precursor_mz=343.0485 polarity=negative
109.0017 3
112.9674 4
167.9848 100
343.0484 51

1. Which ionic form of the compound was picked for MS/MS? [M-H]-
2. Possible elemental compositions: C13H11F3N4O2S (+0.9 ppm), C9H14ClF5N2O4 (-1.3 ppm), C13H17ClN4OS2 (+7.4 ppm); 122 CHNOPSFCl formulas within 10 ppm
3. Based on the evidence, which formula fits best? C13H11F3N4O2S
4. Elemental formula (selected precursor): C13H10F3N4O2S-
5. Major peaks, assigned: 167.9848 C3HF3N3S-
6. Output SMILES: O=C(Nc1nnc(C(F)(F)F)s1)NC1CCc2c(O)cccc21
7. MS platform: Bruker timsTOF Pro 2
8. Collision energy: stepped 20/40/60 eV
9. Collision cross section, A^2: 177.2
